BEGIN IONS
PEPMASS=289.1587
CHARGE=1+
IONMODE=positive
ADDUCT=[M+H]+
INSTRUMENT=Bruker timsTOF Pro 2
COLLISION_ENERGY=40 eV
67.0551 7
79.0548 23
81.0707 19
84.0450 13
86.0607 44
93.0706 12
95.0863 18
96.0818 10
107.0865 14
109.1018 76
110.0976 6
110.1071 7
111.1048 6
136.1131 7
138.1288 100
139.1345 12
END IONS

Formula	C13H24N2O3S
Fragments	138.1288 C9H16N+, 109.1018 C8H13+, 86.0607 C4H8NO+, 81.0707 C6H9+, 79.0548 C6H7+
Rdbe	3
Smiles	O=S(=O)(N1CCOCC1)N1CCC2(CCCCC2)C1
